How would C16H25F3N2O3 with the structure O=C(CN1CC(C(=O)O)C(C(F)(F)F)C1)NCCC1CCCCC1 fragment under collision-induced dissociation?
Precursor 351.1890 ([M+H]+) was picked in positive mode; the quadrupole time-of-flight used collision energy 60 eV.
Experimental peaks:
ProductMz	89.0198	91.0357	98.0405	103.0360	109.0264	130.0466	137.0214	138.0531	150.0527	151.0371	152.0689	166.0481	168.0640	176.0530	178.0479	196.0586
Abundance	0.04	0.04	0.08	0.08	0.09	0.07	0.15	0.31	0.10	0.04	0.03	0.09	0.04	0.05	0.22	1.00
CCS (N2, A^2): 188.4
